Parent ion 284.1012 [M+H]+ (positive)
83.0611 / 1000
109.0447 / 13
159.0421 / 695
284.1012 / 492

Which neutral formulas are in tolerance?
C8H10FN9O2 (-0.8 ppm), C13H12F3N3O (+2.4 ppm), C10H19ClFN3OS (+6.3 ppm), C10H16F3N3OS (-9.5 ppm); 30 CHNOPSFCl formulas within 10 ppm
Based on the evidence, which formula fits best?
C13H12F3N3O
Assign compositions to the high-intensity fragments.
159.0421 C8H6F3+, 83.0611 C4H7N2+
SMILES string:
FC(F)(F)c1cccc(CNc2nc(C3CC3)no2)c1
Title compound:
3-cyclopropyl-N-{[3-(trifluoromethyl)phenyl]methyl}-1,2,4-oxadiazol-5-amine
Which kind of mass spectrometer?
Bruker timsTOF Pro 2
CE:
20 eV
CCS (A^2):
160.2
